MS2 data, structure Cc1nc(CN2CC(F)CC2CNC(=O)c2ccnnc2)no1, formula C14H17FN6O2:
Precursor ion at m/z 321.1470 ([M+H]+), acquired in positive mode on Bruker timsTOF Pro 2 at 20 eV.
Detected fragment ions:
abundant at m/z 237.115 [C11H14FN4O+].
less abundant at m/z 176.083; 184.089 [C8H11FN3O+]; 321.147 [C14H18FN6O2+].
low abundance at m/z 114.072 [C6H9FN+]; 217.109.
Collision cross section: 174.2
